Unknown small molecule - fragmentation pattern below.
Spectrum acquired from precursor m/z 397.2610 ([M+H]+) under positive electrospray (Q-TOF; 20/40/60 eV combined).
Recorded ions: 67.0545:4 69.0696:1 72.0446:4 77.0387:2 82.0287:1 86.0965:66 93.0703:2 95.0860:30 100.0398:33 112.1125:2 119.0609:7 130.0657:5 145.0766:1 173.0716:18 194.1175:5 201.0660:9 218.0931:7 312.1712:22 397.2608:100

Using [M+H]+, the arithmetic 397.2610 - 1.0073 gives 396.2537 Da for M.
The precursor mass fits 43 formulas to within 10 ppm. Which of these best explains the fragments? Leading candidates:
C23H32N4O2 +3.0 ppm, 95%
C13H30F2N10O2 +4.0 ppm, 83%
C15H36N6O4S +4.7 ppm, 78%
Chosen: C23H32N4O2. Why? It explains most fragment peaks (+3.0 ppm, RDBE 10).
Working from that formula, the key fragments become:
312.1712 C18H22N3O2+, loss of piperidine (C5H11N)
201.0660 C11H9N2O2+, loss of C12H24N2
173.0716 C10H9N2O+, loss of C13H24N2O
95.0860 C7H11+, loss of C16H22N4O2
86.0965 C5H12N+, loss of C18H21N3O2
Best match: 3-(3-phenyl-1,2,4-oxadiazol-5-yl)-N-{[1-(piperidin-1-yl)cyclohexyl]methyl}propanamide (C23H32N4O2), SMILES O=C(CCc1nc(-c2ccccc2)no1)NCC1(N2CCCCC2)CCCCC1
